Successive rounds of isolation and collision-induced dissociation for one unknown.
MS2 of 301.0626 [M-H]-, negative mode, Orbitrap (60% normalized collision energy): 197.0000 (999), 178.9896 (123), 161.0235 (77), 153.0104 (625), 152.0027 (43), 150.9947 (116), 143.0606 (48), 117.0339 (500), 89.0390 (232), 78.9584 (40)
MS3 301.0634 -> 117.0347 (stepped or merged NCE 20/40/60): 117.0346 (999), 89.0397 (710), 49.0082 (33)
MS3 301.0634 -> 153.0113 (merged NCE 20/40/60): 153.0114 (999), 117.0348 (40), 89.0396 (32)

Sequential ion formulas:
C17H14ClO3- -(C9H9ClO2)-> C8H5O-
C17H14ClO3- -(C9H8O2)-> C8H6ClO-
FORMULA: C17H15ClO3
SMILES: O=C(C=Cc1ccc(Cl)c(O)c1)OCCc1ccccc1
